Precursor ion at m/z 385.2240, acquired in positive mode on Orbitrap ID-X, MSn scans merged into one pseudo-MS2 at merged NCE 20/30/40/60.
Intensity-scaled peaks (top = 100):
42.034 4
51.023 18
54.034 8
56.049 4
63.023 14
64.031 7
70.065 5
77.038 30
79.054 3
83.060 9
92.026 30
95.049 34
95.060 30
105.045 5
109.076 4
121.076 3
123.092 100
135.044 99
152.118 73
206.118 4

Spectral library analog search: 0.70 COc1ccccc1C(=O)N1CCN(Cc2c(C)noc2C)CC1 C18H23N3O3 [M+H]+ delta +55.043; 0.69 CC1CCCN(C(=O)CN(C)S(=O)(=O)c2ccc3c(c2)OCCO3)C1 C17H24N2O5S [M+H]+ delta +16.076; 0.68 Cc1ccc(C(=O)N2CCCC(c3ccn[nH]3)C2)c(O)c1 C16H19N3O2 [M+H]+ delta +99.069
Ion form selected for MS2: [M+H]+
Candidate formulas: C21H28N4O3 (+1.5 ppm), C18H35ClF2N2S (-2.7 ppm), C11H29FN10O2S (-3.2 ppm), C15H30F2N4O5 (-4.4 ppm); 31 CHNOPSFCl formulas within 5 ppm
Chemical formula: C21H28N4O3
Composition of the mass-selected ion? C21H29N4O3+
SMILES: COc1ccccc1C(=O)NC(C(=O)N1CCC(c2nccn2C)C1)C(C)C
